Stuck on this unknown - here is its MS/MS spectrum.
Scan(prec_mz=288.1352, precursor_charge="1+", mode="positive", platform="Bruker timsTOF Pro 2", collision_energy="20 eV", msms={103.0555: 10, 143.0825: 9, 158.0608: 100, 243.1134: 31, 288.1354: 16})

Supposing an [M+H]+ ion, M works out to 288.1352 - 1.0073 = 287.1279 Da.
For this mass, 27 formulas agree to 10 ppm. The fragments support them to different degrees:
C8H23ClN5O2P +0.5 ppm, 87%
C7H19ClFN7O2 +2.2 ppm, 94%
C15H17N3O3 +3.2 ppm, 100%
C9H18N7O2P +6.8 ppm, 100%
C8H14FN9O2 +8.6 ppm, 100%
Coverage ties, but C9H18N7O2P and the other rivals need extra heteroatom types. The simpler C15H17N3O3 is right (+3.2 ppm; RDBE 9).
Working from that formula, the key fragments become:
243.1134 C14H15N2O2+, loss of formamide (or NH3 + CO) (CH3NO)
158.0608 C10H8NO+, loss of C5H10N2O2
143.0825 C6H11N2O2+, loss of C9H7NO
Bond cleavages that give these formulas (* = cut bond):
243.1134 *C1CC(O)CN1Cc1ncc(-c2ccccc2)o1
158.0608 *Cc1ncc(-c2ccccc2)o1
143.0825 *CN1CC(O)CC1C(N)=O
Confirmed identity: 4-hydroxy-1-[(5-phenyl-1,3-oxazol-2-yl)methyl]pyrrolidine-2-carboxamide, C15H17N3O3, NC(=O)C1CC(O)CN1Cc1ncc(-c2ccccc2)o1
